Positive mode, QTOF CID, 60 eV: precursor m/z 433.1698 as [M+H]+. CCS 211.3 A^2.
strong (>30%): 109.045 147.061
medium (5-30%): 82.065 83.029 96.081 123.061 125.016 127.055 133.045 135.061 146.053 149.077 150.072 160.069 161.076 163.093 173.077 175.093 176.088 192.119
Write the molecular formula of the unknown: C23H26ClFN2O3
Inferred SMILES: C1CN(C(=O)NC2CCOC2c2ccc(Cl)cc2)CCC1(O)Cc1ccc(F)cc1
